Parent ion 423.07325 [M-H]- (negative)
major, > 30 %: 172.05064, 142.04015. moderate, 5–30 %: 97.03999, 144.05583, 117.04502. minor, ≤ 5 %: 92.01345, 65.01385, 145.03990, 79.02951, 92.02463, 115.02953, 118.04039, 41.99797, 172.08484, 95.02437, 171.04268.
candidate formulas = C14H24Cl2F2N2O4S (+0.8 ppm), C29H10F2N2 (-1.6 ppm), C18H15F3N4O3S (-2.8 ppm), C18H20F4O3S2 (+3.6 ppm); 141 CHNOPSFCl formulas within 5 ppm
formula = C18H15F3N4O3S
fragments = 172.05064 C9H6N3O-; 144.05583 C8H6N3-; 142.04015 C8H4N3-
smiles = O=S(=O)(NCCn1ccn2nc(-c3ccco3)cc12)c1ccc(C(F)(F)F)cc1
instrument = Orbitrap ID-X
collision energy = NCE 60%
